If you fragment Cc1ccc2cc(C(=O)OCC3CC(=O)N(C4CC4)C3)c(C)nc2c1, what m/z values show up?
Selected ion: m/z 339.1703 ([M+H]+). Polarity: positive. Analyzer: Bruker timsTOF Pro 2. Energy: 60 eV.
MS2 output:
mass/charge;relative abundance;Annotation
115.055;12.0;
128.062;10.0;
129.070;25.8;
141.058;15.7;C10H7N+
142.065;9.3;C10H8N+
154.066;5.0;C11H8N+
156.082;100.0;C11H10N+
158.097;28.9;C11H12N+
184.076;13.6;C12H10NO+
202.087;57.4;C12H12NO2+
CCS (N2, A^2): 178.4
